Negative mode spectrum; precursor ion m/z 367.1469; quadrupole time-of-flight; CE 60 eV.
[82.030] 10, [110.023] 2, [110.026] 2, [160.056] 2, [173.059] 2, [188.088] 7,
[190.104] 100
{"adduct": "[M+HCOO]-", "formula": "C17H20F2N2O2", "fragments": "190.104 C12H13FN-; 188.088 C12H11FN-; 82.030 C4H4NO-", "smiles": "O=C1CCC(C(=O)NCC2(c3c(F)cccc3F)CCCC2)N1"}
